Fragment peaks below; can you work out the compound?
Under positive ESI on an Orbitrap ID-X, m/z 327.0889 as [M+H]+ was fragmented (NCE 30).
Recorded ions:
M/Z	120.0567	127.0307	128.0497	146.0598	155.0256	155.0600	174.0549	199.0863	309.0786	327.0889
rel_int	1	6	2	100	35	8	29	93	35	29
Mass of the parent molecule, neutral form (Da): 326.0822
Give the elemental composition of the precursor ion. C18H16ClN2O2+
For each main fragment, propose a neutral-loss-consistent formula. 309.0786 C18H14ClN2O+; 199.0863 C12H11N2O+; 155.0600 C10H7N2+; 155.0256 C8H8ClO+; 146.0598 C9H8NO+; 127.0307 C7H8Cl+
How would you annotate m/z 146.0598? C9H8NO+
What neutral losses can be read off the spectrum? H2O (water) to 309.0786
Neutral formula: C18H15ClN2O2
Unsaturation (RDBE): 12
Which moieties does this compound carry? amide; benzene ring; pyridine; aryl chloride
What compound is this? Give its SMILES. O=C(NCCOc1ccc(Cl)cc1)c1ccc2ccccc2n1
What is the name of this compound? N-[2-(4-chlorophenoxy)ethyl]-2-quinolinecarboxamide
